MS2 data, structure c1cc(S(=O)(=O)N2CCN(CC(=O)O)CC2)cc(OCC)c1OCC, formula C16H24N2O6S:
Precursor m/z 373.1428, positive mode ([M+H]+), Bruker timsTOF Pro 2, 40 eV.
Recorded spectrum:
84.068:168 91.055:154 99.092:234 109.065:221 125.024:219 153.055:212 165.091:999 181.086:86
